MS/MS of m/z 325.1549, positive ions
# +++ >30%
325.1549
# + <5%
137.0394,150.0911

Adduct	[M+H]+
Formula	C19H20N2O3
Smiles	C1CCc2c(C(=O)N3CCOc4ccccc4C3)cc(=O)[nH]c2C1
Instrument	Orbitrap ID-X
Collision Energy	20% (normalized)
